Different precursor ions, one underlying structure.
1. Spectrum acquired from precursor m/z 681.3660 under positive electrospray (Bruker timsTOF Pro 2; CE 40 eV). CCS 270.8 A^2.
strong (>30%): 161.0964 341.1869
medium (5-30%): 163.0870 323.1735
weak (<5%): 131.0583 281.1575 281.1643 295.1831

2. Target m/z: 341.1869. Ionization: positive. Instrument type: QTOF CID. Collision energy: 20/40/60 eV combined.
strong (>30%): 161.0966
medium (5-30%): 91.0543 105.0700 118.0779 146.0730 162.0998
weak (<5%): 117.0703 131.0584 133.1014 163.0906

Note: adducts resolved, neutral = 340.1794 from 681.3660 as [2M+H]+, 340.1796 from 341.1869 as [M+H]+.
1. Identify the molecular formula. C20H24N2O3
2. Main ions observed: from the [2M+H]+ precursor, 341.1869 C20H25N2O3+, 323.1735 C20H23N2O2+, 281.1643 C18H21N2O+, 163.0870 C9H11N2O+, 161.0964 C11H13O+
3. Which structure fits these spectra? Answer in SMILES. c1cc(C(C)(C)C)ccc1C(=O)Nc1ccccc1NC(=O)COC
4. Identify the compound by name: 4-tert-butyl-N-[2-(2-methoxyacetamido)phenyl]benzamide
